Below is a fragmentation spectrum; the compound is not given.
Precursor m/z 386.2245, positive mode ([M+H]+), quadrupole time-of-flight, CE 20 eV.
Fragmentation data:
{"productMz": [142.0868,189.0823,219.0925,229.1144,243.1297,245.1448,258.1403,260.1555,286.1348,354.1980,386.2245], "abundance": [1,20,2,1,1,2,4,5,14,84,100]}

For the [M+H]+ case the neutral comes to 386.2245 - 1.0073 = 385.2172 Da.
Against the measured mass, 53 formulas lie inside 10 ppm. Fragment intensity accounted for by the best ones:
C23H32NO2P +0.4 ppm, 100%
C22H28FN3O2 +1.7 ppm, 100%
C14H27N9O4 -3.6 ppm, 100%
Spectrum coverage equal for C22H28FN3O2 and C14H27N9O4. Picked C22H28FN3O2, +1.7 ppm, RDBE 10.
The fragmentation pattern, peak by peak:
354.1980 C21H25FN3O+, loss of methanol (CH4O)
286.1348 C16H17FN3O+, loss of C6H12O
260.1555 C15H19FN3+, loss of C7H10O2
258.1403 C15H17FN3+, loss of C7H12O2
189.0823 C11H10FN2+, loss of C11H19NO2
Rough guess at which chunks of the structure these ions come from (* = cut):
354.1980 *CC1(CC(=O)N2Cc3cnn(-c4ccc(F)cc4)c3CC(C)(C)C2)CC1
286.1348 *C(=O)N1Cc2cnn(-c3ccc(F)cc3)c2CC(C)(C)C1
260.1555 *N1Cc2cnn(-c3ccc(F)cc3)c2CC(C)(C)C1
258.1403 *N1Cc2cnn(-c3ccc(F)cc3)c2CC(C)(C)C1
All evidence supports C22H28FN3O2 with the connectivity C1c2cnn(-c3ccc(F)cc3)c2CC(C)(C)CN1C(=O)CC1(COC)CC1.
